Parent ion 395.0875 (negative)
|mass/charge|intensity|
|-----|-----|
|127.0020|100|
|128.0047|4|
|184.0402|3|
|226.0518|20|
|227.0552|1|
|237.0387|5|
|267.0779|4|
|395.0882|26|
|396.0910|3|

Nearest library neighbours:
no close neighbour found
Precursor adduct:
[M-H]-
Which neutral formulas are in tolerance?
C12H19F2N6O3PS (+0.7 ppm), C21H17FN2O3S (+1.0 ppm), C13H21F5N2O2S2 (-4.3 ppm), C10H21N8O3PS2 (+8.1 ppm); 213 CHNOPSFCl formulas within 10 ppm
Formula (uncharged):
C21H17FN2O3S
Annotate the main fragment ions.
267.0779 C15H11N2O3-; 226.0518 C13H8NO3-; 127.0020 C6H4FS-
Functional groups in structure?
amide, thioether, benzene ring, furan, aryl fluoride
Which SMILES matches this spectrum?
Cc1noc(C)c1NC(=O)c1oc2ccccc2c1CSc1ccccc1F
Give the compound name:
N-(3,5-dimethyl-1,2-oxazol-4-yl)-3-{[(2-fluorophenyl)sulfanyl]methyl}-1-benzofuran-2-carboxamide
Instrument:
Bruker timsTOF Pro 2
CE:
20 eV
Collision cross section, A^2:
192.0
